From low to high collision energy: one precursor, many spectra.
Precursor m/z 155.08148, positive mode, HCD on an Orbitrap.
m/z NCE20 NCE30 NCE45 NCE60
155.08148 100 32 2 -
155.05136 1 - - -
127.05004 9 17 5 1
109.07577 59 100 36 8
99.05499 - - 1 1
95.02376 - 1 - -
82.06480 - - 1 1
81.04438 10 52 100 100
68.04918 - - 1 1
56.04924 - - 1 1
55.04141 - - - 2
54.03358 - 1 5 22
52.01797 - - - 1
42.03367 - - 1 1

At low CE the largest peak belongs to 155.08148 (C7H11N2O2+); by high CE, 81.04438 (C4H5N2+) is largest.
1. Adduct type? [M+H]+
2. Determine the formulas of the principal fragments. 127.05004 C5H7N2O2+; 109.07577 C6H9N2+; 81.04438 C4H5N2+
3. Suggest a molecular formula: C7H10N2O2
4. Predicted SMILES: O=C(O)Cc1cnn(CC)c1
